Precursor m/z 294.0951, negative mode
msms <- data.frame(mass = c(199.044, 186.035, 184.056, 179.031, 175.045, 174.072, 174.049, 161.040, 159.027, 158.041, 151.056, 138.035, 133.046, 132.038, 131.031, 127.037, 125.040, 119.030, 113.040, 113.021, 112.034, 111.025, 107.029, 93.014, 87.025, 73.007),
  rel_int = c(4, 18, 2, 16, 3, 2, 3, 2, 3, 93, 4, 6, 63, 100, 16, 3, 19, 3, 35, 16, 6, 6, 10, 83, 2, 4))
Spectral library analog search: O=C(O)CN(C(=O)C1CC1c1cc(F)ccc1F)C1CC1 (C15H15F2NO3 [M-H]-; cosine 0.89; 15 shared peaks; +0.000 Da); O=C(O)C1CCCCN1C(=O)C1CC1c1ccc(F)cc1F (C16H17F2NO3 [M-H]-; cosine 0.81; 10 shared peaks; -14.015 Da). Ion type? [M-H]-. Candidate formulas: C15H15F2NO3 (+1.3 ppm), C10H19ClFN5S (-3.4 ppm), C21H13NO (+9.0 ppm); 31 CHNOPSFCl formulas within 10 ppm. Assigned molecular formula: C15H15F2NO3. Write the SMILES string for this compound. c1(F)cc(F)ccc1C1CC1C(=O)N(CC(=O)O)C1CC1. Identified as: 2-{N-cyclopropyl-1-[2-(2,4-difluorophenyl)cyclopropyl]formamido}acetic acid. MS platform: Bruker timsTOF Pro 2. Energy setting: 60 eV. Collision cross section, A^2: 166.1.
